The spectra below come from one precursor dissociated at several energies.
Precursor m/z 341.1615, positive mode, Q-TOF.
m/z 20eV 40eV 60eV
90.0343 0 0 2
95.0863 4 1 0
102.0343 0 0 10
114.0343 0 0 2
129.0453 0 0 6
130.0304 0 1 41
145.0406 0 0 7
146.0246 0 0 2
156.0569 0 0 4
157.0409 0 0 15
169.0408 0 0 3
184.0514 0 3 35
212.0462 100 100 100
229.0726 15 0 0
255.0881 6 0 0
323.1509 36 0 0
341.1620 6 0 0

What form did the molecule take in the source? [M+H]+
Which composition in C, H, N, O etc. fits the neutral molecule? C18H20N4O3
Compound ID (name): N-[1-(1-hydroxycyclobutyl)propan-2-yl]-5-oxo-1H,5H-pyrazolo[1,5-a]quinazoline-3-carboxamide
Proposed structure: c1(=O)nc2c(C(=O)NC(C)CC3(O)CCC3)c[nH]n2c2ccccc12
